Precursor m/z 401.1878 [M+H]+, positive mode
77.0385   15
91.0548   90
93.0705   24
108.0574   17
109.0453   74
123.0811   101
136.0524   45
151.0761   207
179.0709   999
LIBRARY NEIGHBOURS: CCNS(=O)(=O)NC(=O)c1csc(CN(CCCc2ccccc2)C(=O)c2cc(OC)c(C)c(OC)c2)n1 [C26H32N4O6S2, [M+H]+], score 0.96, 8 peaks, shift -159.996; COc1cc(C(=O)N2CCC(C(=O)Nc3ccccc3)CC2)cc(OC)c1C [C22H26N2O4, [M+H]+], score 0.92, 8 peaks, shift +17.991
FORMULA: C22H25FN2O4
DIAGNOSTIC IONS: 109.0453 = fluorobenzyl, 91.0548 = benzyl/tropylium
SMILES: COc1cc(C(=O)N2CCN(C(=O)Cc3ccc(F)cc3)CC2)cc(OC)c1C
INSTRUMENT: Bruker timsTOF Pro 2
COLLISION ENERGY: 40 eV
CCS: 196.8
